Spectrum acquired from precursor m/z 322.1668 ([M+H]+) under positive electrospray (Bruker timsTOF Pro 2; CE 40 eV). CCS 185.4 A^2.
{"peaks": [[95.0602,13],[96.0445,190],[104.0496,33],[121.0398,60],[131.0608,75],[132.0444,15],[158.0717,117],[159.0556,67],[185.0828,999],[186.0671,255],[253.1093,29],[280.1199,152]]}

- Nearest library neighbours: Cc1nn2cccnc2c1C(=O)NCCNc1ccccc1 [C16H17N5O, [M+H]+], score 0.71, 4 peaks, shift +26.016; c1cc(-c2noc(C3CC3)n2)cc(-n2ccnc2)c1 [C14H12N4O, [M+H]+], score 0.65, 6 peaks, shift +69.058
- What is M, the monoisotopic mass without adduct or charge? 321.1590
- Identify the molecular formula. C18H19N5O
- What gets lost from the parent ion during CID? C3H6 (propene) to 280.1199
- Functional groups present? amide, benzene ring, pyridine
- Elucidated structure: Cc1cc(C(=O)N(c2cccnc2)C(C)C)ccc1-n1cncn1
